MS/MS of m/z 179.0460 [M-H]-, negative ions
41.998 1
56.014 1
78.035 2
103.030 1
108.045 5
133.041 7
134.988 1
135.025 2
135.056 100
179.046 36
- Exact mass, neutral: 180.0535
- Formulas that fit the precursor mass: C6H10F2N2S (0.0 ppm), C8H8N2O3 (-1.2 ppm)
- Determine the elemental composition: C8H8N2O3
- Characteristic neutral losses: CO2 (carbon dioxide) to 135.056; CH2O2 (formic acid (or H2O + CO)) to 133.041
- Unsaturation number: 6
- In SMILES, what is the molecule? O=C(O)CNC(=O)c1cccnc1
- Compound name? Nicotinuric acid
- Instrument: Orbitrap ID-X
- CE: NCE 20%
